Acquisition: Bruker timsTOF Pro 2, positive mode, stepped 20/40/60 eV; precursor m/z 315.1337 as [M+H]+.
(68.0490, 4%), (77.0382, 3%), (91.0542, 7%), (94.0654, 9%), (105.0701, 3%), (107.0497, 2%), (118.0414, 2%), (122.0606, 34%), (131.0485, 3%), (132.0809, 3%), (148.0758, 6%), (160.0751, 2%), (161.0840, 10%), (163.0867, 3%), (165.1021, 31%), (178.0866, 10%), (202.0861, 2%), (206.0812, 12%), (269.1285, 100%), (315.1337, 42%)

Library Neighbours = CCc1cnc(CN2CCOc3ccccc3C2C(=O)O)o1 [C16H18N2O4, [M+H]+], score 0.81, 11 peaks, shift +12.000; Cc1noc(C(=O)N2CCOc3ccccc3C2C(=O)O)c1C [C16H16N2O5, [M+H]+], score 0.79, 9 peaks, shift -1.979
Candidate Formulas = C17H18N2O4 (-0.7 ppm), C11H19N6O3P (+2.5 ppm), C15H23FN2S2 (-7.1 ppm), C14H28Cl2OS (+8.4 ppm), C7H17ClF2N10 (-9.6 ppm); 50 CHNOPSFCl formulas within 10 ppm
Formula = C17H18N2O4
Neutral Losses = CH2O2 (formic acid (or H2O + CO)) to 269.1285
Groups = carboxylic acid; tertiary amine; benzene ring
Smiles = C1CC1c1cc(CN2CCOc3ccccc3C2C(=O)O)on1
